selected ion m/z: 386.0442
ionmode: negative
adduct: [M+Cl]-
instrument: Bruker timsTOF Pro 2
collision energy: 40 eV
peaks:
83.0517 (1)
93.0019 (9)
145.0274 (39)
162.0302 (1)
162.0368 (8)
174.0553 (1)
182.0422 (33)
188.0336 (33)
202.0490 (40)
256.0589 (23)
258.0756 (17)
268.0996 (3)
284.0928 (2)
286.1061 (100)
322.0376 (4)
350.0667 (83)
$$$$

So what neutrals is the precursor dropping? ClH (hydrogen chloride) to 350.0667. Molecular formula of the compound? C14H16F3NO4S. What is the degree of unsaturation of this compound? 6. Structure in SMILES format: O=C(NCC1(O)CCS(=O)(=O)CC1)c1cccc(C(F)(F)F)c1.
